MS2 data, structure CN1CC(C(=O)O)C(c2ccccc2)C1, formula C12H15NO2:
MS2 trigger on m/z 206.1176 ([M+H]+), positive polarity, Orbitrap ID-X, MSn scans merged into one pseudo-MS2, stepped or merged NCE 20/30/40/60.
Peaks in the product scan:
strong (>30%): 206.118 [C12H16NO2+] 188.107 [C12H14NO+] 145.065 [C10H9O+]
medium (5-30%): 160.112 [C11H14N+] 129.070 [C10H9+] 128.062 [C10H8+] 127.054 [C10H7+] 126.046 [C10H6+] 117.070 [C9H9+] 115.054 [C9H7+] 95.049 [C6H7O+] 91.054 [C7H7+] 44.049 [C2H6N+]
weak (<5%): 102.046 [C8H6+] 77.038 [C6H5+] 76.031 [C6H4+] 74.015 65.039 [C5H5+] 42.034 [C2H4N+]
